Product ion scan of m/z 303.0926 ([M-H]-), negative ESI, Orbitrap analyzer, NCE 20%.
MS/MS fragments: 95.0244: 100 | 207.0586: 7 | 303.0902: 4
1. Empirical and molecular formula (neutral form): C14H16N4O2S
2. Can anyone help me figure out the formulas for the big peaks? 95.0244 C4H3N2O-
3. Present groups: urea; piperidine; thiophene
4. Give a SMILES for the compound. O=C(Nc1cccs1)N1CCCC(Oc2cccnn2)C1
